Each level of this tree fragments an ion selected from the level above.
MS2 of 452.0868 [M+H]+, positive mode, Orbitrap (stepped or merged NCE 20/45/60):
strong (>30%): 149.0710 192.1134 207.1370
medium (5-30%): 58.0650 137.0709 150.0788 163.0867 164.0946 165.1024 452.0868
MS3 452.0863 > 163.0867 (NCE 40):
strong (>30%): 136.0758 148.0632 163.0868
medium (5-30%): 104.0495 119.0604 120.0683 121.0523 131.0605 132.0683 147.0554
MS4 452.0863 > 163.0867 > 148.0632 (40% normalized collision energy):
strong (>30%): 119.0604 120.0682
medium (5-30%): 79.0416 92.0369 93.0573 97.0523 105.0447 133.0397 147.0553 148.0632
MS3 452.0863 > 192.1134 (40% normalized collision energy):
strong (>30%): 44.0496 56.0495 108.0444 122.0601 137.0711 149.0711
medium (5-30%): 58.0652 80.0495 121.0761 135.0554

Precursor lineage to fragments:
C20H23ClN3O3S2+ -(C11H12ClNO2S2)-> C9H11N2O+ -(CH3)-> C8H8N2O+
C20H23ClN3O3S2+ -(C10H9ClO2S2)-> C10H14N3O+
formula: C20H22ClN3O3S2
smiles: COc1ccc(NS(=O)(=O)c2sc3ccc(Cl)cc3c2C)cc1N1CCNCC1
